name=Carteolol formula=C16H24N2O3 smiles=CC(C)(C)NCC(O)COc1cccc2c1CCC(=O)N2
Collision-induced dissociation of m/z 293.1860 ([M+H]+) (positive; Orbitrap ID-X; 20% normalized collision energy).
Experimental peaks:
strong (>30%): 237.1238
medium (5-30%): 74.0601 202.0867 293.1866
weak (<5%): 56.0496 57.0700 164.0709 190.0867
